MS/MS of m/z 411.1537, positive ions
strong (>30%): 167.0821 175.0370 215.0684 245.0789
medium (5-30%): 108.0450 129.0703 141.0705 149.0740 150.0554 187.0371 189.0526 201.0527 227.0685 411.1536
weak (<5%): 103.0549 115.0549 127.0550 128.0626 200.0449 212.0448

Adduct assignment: [M+H]+
Which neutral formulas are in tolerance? C20H21F3N2O4 (+2.6 ppm), C20H24ClF5O (+6.9 ppm), C19H29Cl2FO4 (+9.1 ppm); 180 CHNOPSFCl formulas within 10 ppm
Molecular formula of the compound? C20H21F3N2O4
Assign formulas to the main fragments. 245.0789 C12H12F3O2+; 227.0685 C12H10F3O+; 215.0684 C11H10F3O+; 201.0527 C10H8F3O+; 189.0526 C9H8F3O+; 187.0371 C9H6F3O+; 175.0370 C8H6F3O+; 129.0703 C10H9+
Translate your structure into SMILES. O=C(CCc1ccc(=O)[nH]c1)NC1(c2cccc(OC(F)(F)F)c2)CCOCC1
Instrument: Bruker timsTOF Pro 2
Which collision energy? 20/40/60 eV combined
